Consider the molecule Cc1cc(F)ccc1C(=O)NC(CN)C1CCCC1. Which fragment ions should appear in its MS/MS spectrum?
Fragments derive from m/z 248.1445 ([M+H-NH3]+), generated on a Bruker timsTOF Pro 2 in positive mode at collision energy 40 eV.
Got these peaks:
mz,Abund,Ion
77.0411,3.1,
83.0302,3.0,
95.0858,11.5,C7H11+
109.0456,58.4,C7H6F+
136.0550,8.9,C8H7FN+
137.0401,100.0,C8H6FO+
154.0667,5.6,C8H9FNO+
CCS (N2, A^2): 155.1
